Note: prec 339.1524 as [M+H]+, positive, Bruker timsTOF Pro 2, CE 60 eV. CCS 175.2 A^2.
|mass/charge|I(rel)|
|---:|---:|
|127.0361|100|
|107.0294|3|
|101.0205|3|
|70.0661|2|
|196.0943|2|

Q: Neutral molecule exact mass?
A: 338.1442
Q: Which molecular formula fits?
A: C17H20F2N2O3
Q: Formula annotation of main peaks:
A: 127.0361 C7H5F2+
Q: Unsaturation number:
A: 8
Q: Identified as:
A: N-{1-[(2,4-difluorophenyl)methyl]-2-oxopiperidin-3-yl}oxolane-3-carboxamide
Q: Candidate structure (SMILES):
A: C1OCCC1C(=O)NC1CCCN(Cc2ccc(F)cc2F)C1=O
